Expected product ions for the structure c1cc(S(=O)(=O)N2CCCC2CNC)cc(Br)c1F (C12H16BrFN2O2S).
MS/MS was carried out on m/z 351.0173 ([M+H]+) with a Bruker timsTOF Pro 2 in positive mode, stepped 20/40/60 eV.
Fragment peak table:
major, above 30% of base peak at m/z 172.940 [C6H3BrF+]	236.903 [C6H3BrFO2S+]	319.976 [C11H12BrFNO2S+]	351.018 [C12H17BrFN2O2S+].
moderate, 5-30% at m/z 94.022 [C6H3F+]	200.947	265.929 [C7H6BrFNO2S+].
minor, below 5% at m/z 84.081 [C5H10N+].
CCS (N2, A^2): 170.2
